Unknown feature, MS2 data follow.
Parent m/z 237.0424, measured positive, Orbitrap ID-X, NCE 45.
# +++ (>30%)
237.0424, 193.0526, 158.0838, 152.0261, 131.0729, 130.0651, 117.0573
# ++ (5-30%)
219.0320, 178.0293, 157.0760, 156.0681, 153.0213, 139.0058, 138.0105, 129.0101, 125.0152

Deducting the [M+H]+ adduct from the precursor gives 237.0424 - 1.0073 = 236.0351 Da.
Elemental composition C11H9ClN2O2 (-0.6 ppm, RDBE 8), picked from 12 formulas within 5 ppm.
How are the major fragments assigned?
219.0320 C11H8ClN2O+, loss of water (H2O)
193.0526 C10H10ClN2+, loss of carbon dioxide (CO2)
158.0838 C10H10N2+, loss of CClO2
156.0681 C10H8N2+, loss of CH2ClO2
125.0152 C7H6Cl+, loss of C4H4N2O2; chlorobenzyl
Interpreted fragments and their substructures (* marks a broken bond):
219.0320 *C(=O)c1cnn(-c2ccc(Cl)cc2)c1C
193.0526 *c1cnn(-c2ccc(Cl)cc2)c1C
158.0838 *c1ccc(-n2ncc(*)c2C)cc1
156.0681 *c1ccc(-n2ncc(*)c2C)cc1
Identified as Cc1c(C(=O)O)cnn1-c1ccc(Cl)cc1 (molecular formula C11H9ClN2O2).
